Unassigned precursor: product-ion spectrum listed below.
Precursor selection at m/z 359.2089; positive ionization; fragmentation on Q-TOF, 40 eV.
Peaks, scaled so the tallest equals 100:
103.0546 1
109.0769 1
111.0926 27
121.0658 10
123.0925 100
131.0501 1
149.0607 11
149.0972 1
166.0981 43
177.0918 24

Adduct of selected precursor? [M+H]+. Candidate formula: C19H26N4O3. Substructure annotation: urea, benzene ring, pyrazole. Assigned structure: CCOc1ccc2c(c1)C(NC(=O)NCc1c(C)nn(C)c1C)CCO2. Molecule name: 1-(6-ethoxy-3,4-dihydro-2H-1-benzopyran-4-yl)-3-[(1,3,5-trimethyl-1H-pyrazol-4-yl)methyl]urea.
